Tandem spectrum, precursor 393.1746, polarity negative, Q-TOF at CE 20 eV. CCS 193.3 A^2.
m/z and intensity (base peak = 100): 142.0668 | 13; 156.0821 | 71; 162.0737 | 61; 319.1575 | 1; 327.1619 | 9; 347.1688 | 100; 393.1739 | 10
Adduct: [M+HCOO]-
Formula: C18H22F2N4O
Fragments: 347.1688 C18H21F2N4O-, 327.1619 C18H20FN4O-, 162.0737 C7H10F2NO-, 142.0668 C7H9FNO-
Groups: amide; benzene ring
Smiles: FC1(F)CCCC(C(=O)NC(C)(C)c2cn(-c3ccccc3)nn2)C1
